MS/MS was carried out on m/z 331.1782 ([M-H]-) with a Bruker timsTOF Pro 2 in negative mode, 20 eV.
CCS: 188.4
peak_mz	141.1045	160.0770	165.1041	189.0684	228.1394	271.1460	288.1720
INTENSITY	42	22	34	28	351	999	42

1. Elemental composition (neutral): C17H24N4O3
2. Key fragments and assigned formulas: 288.1720 C16H22N3O2-, 271.1460 C16H19N2O2-, 228.1394 C15H18NO-, 165.1041 C9H13N2O-, 141.1045 C7H13N2O-
3. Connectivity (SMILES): C1CCC(N(CC(N)=O)C(=O)CC(NC(N)=O)c2ccccc2)C1
